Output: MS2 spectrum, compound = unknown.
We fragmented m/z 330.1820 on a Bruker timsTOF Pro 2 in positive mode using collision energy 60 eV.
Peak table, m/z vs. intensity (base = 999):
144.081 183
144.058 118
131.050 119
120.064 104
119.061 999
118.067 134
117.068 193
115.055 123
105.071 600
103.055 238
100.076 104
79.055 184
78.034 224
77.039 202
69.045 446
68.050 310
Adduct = [M+H]+
Formula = C18H23N3O3
Smiles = COCc1cccc(CC(=O)N2CC(OC)CC2c2ncc[nH]2)c1
